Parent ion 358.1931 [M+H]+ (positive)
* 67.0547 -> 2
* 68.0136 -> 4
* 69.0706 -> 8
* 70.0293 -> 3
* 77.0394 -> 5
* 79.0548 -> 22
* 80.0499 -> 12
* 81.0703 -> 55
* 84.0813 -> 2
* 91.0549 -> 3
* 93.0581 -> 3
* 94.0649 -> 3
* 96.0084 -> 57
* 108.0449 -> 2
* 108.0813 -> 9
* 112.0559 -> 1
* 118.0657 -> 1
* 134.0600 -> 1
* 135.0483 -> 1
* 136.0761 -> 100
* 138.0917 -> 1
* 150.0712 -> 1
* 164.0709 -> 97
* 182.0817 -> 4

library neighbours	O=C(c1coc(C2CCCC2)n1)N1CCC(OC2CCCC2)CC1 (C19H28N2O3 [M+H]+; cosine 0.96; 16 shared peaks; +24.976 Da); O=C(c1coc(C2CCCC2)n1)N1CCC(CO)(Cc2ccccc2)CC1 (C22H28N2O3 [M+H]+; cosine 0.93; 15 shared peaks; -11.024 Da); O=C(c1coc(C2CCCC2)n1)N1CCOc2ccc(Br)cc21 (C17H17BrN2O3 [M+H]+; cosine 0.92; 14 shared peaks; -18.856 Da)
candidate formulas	C20H24FN3O2 (+1.6 ppm), C15H24F5N3O (+5.2 ppm), C10H28ClN9OS (+9.0 ppm), C16H20FN9 (+9.1 ppm); 48 CHNOPSFCl formulas within 10 ppm
formula	C20H24FN3O2
fragments	164.0709 C9H10NO2+; 136.0761 C8H10NO+; 108.0813 C7H10N+; 96.0084 C4H2NO2+; 80.0499 C5H6N+; 70.0293 C3H4NO+; 69.0706 C5H9+; 68.0136 C3H2NO+
smiles	c1cc(NC2CCN(C(=O)c3coc(C4CCCC4)n3)CC2)ccc1F
instrument	Bruker timsTOF Pro 2
collision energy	60 eV
ccs	188.1
